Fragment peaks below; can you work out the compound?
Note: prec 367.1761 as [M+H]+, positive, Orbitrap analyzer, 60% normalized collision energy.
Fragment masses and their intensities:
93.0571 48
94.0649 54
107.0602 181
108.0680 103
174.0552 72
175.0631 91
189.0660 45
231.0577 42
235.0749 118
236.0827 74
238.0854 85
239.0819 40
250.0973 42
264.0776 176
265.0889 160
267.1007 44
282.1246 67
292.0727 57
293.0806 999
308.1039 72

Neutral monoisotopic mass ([M+H]+): 367.1761 - 1.0073 = 366.1688 Da
Neutral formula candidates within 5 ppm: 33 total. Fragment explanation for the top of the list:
C10H20F2N10O3 +0.1 ppm, 82%
C17H26ClF3N2O +0.7 ppm, 76%
C20H22N4O3 -1.0 ppm, 90%
C12H24ClFN8O2 -1.8 ppm, 77%
C13H22N10OS -2.9 ppm, 81%
C20H22N4O3 is favoured by the fragmentation data (-1.0 ppm; RDBE 12).
Product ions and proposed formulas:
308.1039 C17H14N3O3+, loss of C3H9N
264.0776 C15H10N3O2+, loss of C5H13NO
238.0854 C15H12NO2+, loss of C5H11N3O
236.0827 C14H10N3O+, loss of C6H13NO2
235.0749 C16H11O2+, loss of C4H12N4O
175.0631 C10H9NO2+, loss of C10H14N3O
174.0552 C10H8NO2+, loss of C10H15N3O
108.0680 C6H8N2+, loss of C14H15N2O3
107.0602 C6H7N2+, loss of C14H16N2O3
Give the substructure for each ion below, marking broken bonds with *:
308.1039 *C(=O)N1N=C(c2ccc(N)cc2)c2cc3c(cc2C1C)OCO3
264.0776 *C1c2cc3c(cc2C(c2ccc(N)cc2)=NN1*)OCO3
Our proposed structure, c1cc(C2=NN(C(=O)NCCC)C(C)c3cc4c(cc32)OCO4)ccc1N, matches the formula C20H22N4O3.
Q: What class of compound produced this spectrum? Benzodiazines
